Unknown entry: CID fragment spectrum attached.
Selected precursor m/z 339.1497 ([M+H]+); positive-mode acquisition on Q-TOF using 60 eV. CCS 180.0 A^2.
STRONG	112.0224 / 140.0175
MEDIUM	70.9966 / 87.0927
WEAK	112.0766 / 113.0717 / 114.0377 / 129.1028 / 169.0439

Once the [M+H]+ adduct is accounted for, M = 339.1497 - 1.0073 = 338.1424 Da.
Mass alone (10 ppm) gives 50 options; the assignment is C15H22N4O3S, error +3.4 ppm, RDBE 7.
Explaining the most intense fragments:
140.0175 C6H6NOS+, loss of C9H17N3O2
114.0377 C5H8NS+, loss of C10H15N3O3
112.0224 C5H6NS+, loss of C10H17N3O3
87.0927 C4H11N2+, loss of C11H12N2O3S
Structural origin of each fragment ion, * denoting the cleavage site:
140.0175 *C(=O)c1sc(C)nc1C
114.0377 *c1sc(C)nc1C
112.0224 *c1sc(C)nc1C
87.0927 *N1CCN(*)CC1
Everything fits CC(=O)N1CCN(C(=O)CCNC(=O)c2sc(C)nc2C)CC1, a C15H22N4O3S molecule.
